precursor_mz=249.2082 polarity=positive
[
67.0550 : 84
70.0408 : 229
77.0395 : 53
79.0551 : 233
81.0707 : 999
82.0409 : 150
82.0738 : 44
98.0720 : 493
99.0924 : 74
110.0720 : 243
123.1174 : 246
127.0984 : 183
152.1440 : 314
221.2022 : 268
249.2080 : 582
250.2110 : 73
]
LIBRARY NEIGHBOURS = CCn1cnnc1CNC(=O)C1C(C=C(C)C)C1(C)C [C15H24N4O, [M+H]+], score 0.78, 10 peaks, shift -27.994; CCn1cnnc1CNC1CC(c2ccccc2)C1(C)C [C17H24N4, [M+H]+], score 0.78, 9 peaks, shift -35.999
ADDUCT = [M+H]+
NEUTRAL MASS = 248.2001
CANDIDATE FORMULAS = C11H25FN4O (-1.3 ppm), C14H24N4 (+3.3 ppm), C13H29ClN2 (-4.0 ppm), C13H28O4 (+8.7 ppm)
FORMULA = C14H24N4
FRAGMENTS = 152.1440 C10H18N+, 123.1174 C9H15+, 110.0720 C5H8N3+, 98.0720 C4H8N3+, 81.0707 C6H9+
SMILES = CCn1nncc1CNC1CC2(CCCCC2)C1
NAME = N-[(1-ethyl-1H-1,2,3-triazol-5-yl)methyl]spiro[3.5]nonan-2-amine
INSTRUMENT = Bruker timsTOF Pro 2
COLLISION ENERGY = stepped 20/40/60 eV
CCS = 170.0
